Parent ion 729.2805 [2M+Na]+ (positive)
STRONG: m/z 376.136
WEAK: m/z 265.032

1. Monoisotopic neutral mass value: 353.1463
2. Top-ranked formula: C16H18F3N5O
3. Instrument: Bruker timsTOF Pro 2
4. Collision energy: 20/40/60 eV combined
5. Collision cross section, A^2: 263.5
